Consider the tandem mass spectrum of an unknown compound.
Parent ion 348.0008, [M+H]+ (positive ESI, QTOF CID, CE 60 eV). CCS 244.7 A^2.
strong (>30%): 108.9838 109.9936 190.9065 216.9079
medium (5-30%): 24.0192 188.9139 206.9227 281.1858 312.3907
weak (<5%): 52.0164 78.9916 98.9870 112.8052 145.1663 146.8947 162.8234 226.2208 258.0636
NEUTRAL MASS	346.9924
PRECURSOR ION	C13H16BrClNO3+
FRAGMENTS	216.9079 C7H3BrClO+; 188.9139 C6H3BrCl+; 109.9936 C6H3Cl+; 108.9838 C6H2Cl+
FORMULA	C13H15BrClNO3
RDBE	6
GROUPS	amide, alcohol, benzene ring, aryl chloride, aryl bromide
NAME	4-bromo-2-chloro-N-[(3-hydroxy-2-methyloxolan-3-yl)methyl]benzamide
SMILES	CC1OCCC1(O)CNC(=O)c1ccc(Br)cc1Cl
